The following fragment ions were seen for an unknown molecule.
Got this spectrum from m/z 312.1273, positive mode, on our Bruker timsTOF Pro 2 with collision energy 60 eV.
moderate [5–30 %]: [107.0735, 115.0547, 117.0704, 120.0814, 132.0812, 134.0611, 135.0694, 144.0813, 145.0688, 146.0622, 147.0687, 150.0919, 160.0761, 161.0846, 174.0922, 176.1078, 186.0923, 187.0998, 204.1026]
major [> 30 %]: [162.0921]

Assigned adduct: [M+H]+. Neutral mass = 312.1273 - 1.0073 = 311.1200 Da.
formula_candidates=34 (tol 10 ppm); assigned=C15H21NO4S; error=+2.9 ppm; rdbe=6
Which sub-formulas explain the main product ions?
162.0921 C10H12NO+, loss of C5H10O3S
161.0846 C10H11NO+, loss of C5H11O3S
150.0919 C9H12NO+, loss of C6H10O3S
147.0687 C9H9NO+, loss of C6H13O3S
146.0622 C6H12NOS+, loss of C9H10O3
135.0694 C8H9NO+, loss of C7H13O3S
117.0704 C9H9+, loss of C6H13NO4S
Answer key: 2-methanesulfonyl-1-(8-methoxy-5-methyl-1,2,3,4-tetrahydroquinolin-1-yl)propan-1-one (C15H21NO4S); SMILES COc1ccc(C)c2c1N(C(=O)C(C)S(C)(=O)=O)CCC2
